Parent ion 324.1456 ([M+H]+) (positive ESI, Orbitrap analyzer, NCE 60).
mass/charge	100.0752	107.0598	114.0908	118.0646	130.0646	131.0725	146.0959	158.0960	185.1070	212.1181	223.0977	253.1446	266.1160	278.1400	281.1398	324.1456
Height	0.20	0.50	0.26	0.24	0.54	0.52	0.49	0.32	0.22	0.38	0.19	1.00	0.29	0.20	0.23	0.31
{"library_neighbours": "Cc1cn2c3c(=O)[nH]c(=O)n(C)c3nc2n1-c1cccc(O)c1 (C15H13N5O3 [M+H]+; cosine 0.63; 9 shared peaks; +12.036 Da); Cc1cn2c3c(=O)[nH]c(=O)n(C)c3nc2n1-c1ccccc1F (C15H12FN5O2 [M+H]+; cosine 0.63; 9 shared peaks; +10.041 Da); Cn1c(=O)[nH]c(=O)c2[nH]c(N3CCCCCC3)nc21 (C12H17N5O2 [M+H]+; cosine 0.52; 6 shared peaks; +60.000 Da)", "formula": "C17H17N5O2", "groups": "benzene ring; imidazole; pyrimidine", "smiles": "CCc1ccccc1-n1c(C)cn2c3c(=O)[nH]c(=O)n(C)c3nc12", "name": "8-(2-ethylphenyl)-1,7-dimethyl-1,3,5-trihydro-4-imidazolino[1,2-h]purine-2,4-d ione"}
